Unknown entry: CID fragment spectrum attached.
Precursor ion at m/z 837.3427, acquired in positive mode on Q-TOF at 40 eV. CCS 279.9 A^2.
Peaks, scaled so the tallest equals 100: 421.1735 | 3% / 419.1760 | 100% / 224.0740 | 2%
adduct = [2M+H]+
formula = C20H26N4O4S
smiles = O=c1cc(N2CCC(O)CC2)cnn1C1CCCN(S(=O)(=O)c2ccccc2)C1
